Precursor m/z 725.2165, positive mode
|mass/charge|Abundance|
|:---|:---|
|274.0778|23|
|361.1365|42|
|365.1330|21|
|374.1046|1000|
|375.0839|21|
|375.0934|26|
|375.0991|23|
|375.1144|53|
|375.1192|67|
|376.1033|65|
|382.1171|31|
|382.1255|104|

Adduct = [2M+Na]+
Neutral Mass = 351.1140
Formula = C17H21NO5S
Instrument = Bruker timsTOF Pro 2
Collision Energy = 20/40/60 eV combined
